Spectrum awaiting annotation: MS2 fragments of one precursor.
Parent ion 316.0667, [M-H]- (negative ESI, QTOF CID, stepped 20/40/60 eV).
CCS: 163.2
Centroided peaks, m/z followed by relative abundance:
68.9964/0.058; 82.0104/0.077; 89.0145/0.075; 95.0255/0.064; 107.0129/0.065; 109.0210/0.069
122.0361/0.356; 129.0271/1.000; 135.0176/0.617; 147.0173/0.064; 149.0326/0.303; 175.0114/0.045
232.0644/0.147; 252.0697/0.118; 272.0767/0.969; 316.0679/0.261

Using [M-H]-, the arithmetic 316.0667 + 1.0073 gives 317.0740 Da for M.
Formula: C11H10F3N5O3, +1.3 ppm, RDBE 8 (one of 56 candidates at 10 ppm).
MS2 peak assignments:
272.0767 C10H9F3N5O-, loss of carbon dioxide (CO2)
252.0697 C10H8F2N5O-, loss of CHFO2
232.0644 C10H7FN5O-, loss of CH2F2O2
149.0326 C5H4F3N2-, loss of C6H5N3O3
135.0176 C4H2F3N2-, loss of C7H7N3O3
129.0271 C5H3F2N2-, loss of C6H6FN3O3
122.0361 C5H4N3O-, loss of C6H5F3N2O2
For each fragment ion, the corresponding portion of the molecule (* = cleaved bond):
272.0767 *Cn1cc(NC(=O)Cn2ccc(C(F)(F)F)n2)cn1
149.0326 *Cn1ccc(C(F)(F)F)n1
135.0176 *n1ccc(C(F)(F)F)n1
Conclusion: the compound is O=C(O)Cn1cc(NC(=O)Cn2ccc(C(F)(F)F)n2)cn1, formula C11H10F3N5O3.
